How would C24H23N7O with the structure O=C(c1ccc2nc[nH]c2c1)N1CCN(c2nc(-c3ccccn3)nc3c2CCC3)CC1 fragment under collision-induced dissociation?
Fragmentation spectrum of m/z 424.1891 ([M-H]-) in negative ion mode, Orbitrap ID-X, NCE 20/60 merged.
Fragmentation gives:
  m/z (Th)    Abund %      label
================================
   92.0376          5    C5H4N2-
  116.0376         20    C7H4N2-
  117.0454         15    C7H5N2-
  145.0403          4   C8H5N2O-
  156.0562          4    C9H6N3-
  159.0559          5   C9H7N2O-
  186.0668         22  C10H8N3O-
  210.1032          4  C13H12N3-
  211.0984         22  C12H11N4-
  237.1142          9  C14H13N4-
  280.1564          8  C16H18N5-
  424.1893        100 C24H22N7O-
